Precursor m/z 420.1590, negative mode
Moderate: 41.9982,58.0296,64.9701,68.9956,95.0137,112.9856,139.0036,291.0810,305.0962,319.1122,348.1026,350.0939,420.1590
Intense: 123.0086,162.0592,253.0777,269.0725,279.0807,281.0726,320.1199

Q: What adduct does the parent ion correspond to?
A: [M-H]-
Q: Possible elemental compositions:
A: C18H24ClF4N5 (+1.5 ppm), C20H27N3O5S (-2.1 ppm), C20H30ClF2NO2S (+2.1 ppm); 75 CHNOPSFCl formulas within 5 ppm
Q: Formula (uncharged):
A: C20H27N3O5S
Q: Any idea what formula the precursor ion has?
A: C20H26N3O5S-
Q: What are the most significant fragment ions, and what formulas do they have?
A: 350.0939 C16H18N2O5S-, 348.1026 C16H18N3O4S-, 320.1199 C16H20N2O3S-, 319.1122 C16H19N2O3S-, 291.0810 C14H15N2O3S-, 279.0807 C13H15N2O3S-, 162.0592 C6H12NO2S-, 41.9982 CNO-
Q: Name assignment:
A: N-(3-ETHYL-4-{4-METHOXY-3-[(4-METHYLPIPERIDIN-1-YL)SULFONYL]PHENYL}-1,2-OXAZOL-5-YL)ACETAMIDE
Q: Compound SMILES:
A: c1(-c2c(CC)noc2NC(C)=O)ccc(OC)c(S(=O)(=O)N2CCC(C)CC2)c1
Q: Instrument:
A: Orbitrap ID-X
Q: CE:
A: 45% (normalized)
